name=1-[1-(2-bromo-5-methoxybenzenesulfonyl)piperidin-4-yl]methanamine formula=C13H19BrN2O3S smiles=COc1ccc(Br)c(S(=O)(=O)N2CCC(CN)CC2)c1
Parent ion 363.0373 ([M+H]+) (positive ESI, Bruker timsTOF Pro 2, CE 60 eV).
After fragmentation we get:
dominant (above 30% of base peak):
169.937 154.950 78.047
intermediate (5-30%):
184.961 96.081 77.038 156.966 141.943
minor (below 5%):
97.089 82.065 81.058 76.031
